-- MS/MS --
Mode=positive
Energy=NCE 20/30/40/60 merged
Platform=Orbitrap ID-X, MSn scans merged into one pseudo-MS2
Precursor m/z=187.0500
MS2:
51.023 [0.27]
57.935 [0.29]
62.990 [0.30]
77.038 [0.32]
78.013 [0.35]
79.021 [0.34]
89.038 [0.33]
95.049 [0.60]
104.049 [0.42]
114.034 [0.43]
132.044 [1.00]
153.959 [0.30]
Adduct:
[M+H-H2O]+
Deduce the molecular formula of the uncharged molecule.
C10H8N2O3
Give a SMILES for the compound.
O=C(O)C1=NNC(=O)C1c1ccccc1
Common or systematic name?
5-oxo-4-phenyl-4,5-dihydro-1H-pyrazole-3-carboxylic acid
